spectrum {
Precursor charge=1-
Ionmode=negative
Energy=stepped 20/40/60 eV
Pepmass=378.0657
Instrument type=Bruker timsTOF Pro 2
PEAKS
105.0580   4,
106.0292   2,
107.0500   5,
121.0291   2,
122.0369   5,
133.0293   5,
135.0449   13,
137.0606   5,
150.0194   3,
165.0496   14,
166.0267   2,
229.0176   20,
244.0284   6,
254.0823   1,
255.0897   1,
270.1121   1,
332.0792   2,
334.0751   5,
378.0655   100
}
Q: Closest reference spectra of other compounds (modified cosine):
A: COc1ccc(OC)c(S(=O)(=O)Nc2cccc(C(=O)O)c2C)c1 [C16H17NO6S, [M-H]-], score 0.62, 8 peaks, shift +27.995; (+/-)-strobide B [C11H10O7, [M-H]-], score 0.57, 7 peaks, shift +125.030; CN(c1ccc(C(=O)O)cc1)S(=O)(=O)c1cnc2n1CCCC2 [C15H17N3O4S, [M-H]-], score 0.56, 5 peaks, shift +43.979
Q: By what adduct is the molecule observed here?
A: [M-H]-
Q: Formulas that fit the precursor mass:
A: C17H17NO7S (+1.1 ppm), C17H15ClFN3O4 (-1.4 ppm), C13H11ClFN9O2 (+5.7 ppm), C12H21ClF2NO6P (-8.8 ppm); 152 CHNOPSFCl formulas within 10 ppm
Q: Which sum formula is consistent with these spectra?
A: C17H17NO7S
Q: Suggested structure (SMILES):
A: COC(=O)c1ccc(S(=O)(=O)Nc2cccc(C(=O)O)c2C)c(OC)c1
